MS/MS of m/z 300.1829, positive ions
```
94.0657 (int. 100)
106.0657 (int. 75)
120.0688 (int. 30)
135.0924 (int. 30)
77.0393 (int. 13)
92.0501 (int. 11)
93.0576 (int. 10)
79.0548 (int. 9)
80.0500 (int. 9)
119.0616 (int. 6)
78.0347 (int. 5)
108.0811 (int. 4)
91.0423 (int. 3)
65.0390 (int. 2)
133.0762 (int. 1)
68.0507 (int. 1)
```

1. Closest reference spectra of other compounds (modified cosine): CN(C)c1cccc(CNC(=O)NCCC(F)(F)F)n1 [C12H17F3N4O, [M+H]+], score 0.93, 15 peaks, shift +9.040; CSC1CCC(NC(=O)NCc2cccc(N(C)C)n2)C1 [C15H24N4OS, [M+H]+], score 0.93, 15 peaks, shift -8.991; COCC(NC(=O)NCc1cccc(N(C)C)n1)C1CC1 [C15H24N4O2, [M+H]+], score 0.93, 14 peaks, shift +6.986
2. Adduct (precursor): [M+H]+
3. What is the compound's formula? C16H21N5O
4. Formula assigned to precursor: C16H22N5O+
5. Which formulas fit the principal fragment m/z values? 135.0924 C8H11N2+; 120.0688 C7H8N2+; 106.0657 C7H8N+; 94.0657 C6H8N+; 77.0393 C6H5+
6. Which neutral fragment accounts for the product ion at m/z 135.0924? C8H11N3O
7. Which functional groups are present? urea; pyridine
8. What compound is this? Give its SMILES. C(NC(=O)NCCc1cccnc1)c1cccc(N(C)C)n1
9. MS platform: Bruker timsTOF Pro 2
10. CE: 60 eV
